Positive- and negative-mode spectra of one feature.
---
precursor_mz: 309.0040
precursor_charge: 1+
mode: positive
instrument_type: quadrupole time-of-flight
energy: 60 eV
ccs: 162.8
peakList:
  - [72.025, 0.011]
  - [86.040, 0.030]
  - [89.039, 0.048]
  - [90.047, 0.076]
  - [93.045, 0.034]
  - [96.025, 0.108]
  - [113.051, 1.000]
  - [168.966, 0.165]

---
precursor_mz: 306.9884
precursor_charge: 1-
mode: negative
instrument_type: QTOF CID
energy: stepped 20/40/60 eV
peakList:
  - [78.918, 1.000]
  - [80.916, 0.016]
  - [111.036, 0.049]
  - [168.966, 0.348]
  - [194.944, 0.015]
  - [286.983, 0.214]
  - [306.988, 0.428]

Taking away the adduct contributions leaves 307.9967 from 309.0040 as [M+H]+; 307.9957 from 306.9884 as [M-H]-.
{"formula": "C13H10BrFN2O", "fragments": "from the [M-H]- precursor, 286.983 C13H8BrN2O-, 168.966 C7H6Br-, 111.036 C5H4FN2-, 78.918 Br-", "name": "2-(3-bromophenyl)-N-(3-fluoropyridin-4-yl)acetamide", "smiles": "C(=O)(Cc1cccc(Br)c1)Nc1ccncc1F"}
